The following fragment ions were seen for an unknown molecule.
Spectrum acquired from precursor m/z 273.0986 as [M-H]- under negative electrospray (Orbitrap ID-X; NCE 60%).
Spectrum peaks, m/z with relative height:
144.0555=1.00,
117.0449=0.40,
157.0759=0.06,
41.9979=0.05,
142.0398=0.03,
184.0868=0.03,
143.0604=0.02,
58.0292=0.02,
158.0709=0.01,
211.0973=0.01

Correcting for [M-H]-, the parent compound comes out at 273.0986 + 1.0073 = 274.1059 Da.
Against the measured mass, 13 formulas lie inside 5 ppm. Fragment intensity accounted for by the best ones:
C8H15ClN8O +0.5 ppm, 29%
C11H16F2N4S -1.8 ppm, 91%
C13H14N4O3 -2.6 ppm, 100%
C6H19FN6OS2 +4.7 ppm, 29%
The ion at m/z 41.9979 discriminates the candidates: C13H14N4O3 gives CNO-, while C11H16F2N4S offers no subformula.
C13H14N4O3 is favoured by the fragmentation data (-2.6 ppm; RDBE 9).
Identify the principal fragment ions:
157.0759 C10H9N2-, loss of C3H4N2O3
144.0555 C8H6N3-, loss of pyroglutamic acid (C5H7NO3)
142.0398 C8H4N3-, loss of C5H9NO3
41.9979 CNO-, loss of C12H13N3O2; cyanate
Our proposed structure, NC(=O)CCC(Nc1ncnc2ccccc12)C(=O)O, matches the formula C13H14N4O3.
